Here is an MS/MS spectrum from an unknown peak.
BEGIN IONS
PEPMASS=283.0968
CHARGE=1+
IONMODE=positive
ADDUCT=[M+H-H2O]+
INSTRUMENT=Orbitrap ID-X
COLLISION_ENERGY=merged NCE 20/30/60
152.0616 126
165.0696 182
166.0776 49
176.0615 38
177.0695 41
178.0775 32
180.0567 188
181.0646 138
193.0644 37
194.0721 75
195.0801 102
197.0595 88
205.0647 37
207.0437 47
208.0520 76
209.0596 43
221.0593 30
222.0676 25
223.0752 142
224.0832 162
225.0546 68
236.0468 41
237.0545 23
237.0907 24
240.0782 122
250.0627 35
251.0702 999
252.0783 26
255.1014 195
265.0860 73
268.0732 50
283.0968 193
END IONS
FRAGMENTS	255.1014 C16H15O3+; 251.0702 C16H11O3+; 240.0782 C15H12O3+; 224.0832 C15H12O2+; 223.0752 C15H11O2+
NEUTRAL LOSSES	CO (carbon monoxide) to 255.1014, CH4O (methanol) to 251.0702
FORMULA	C17H16O5
RDBE	10
GROUPS	lactone, alcohol, methoxy, benzene ring
SMILES	COc1cccc(C(O)C2OC(=O)c3ccccc32)c1OC
